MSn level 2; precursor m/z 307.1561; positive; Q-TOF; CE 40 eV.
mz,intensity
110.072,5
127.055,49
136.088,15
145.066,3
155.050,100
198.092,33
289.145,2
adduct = [M+H]+
formula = C18H18N4O
smiles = Cc1ccc(NCCNC(=O)c2ccc3ccccc3c2)nn1
